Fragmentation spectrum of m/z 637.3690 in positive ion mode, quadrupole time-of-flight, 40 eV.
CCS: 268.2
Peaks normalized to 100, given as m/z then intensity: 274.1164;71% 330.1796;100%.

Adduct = [2M+Na]+
Neutral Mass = 307.1896
Precursor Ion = C32H50N6NaO6+
Fragments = 330.1796 C16H25N3NaO3+, 274.1164 C12H17N3NaO3+
Formula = C16H25N3O3
Rdbe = 6
Groups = amide, alcohol, tertiary amine, pyridine, pyrrolidine
Smiles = OC1CN(C(=O)c2ccc(OC(C)(C)C)cn2)CC1N(C)C
Name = (3S,4S)-1-[5-(tert-butoxy)pyridine-2-carbonyl]-4-(dimethylamino)pyrrolidin-3-ol
